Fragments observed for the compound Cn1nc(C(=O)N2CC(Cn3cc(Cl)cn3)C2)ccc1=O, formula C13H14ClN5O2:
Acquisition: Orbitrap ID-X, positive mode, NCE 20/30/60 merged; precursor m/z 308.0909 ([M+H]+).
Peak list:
91.0538   3, 115.0054   4, 137.0341   4, 155.0445   12, 166.0608   2, 173.0473   5, 206.0924   14, 308.0906   100
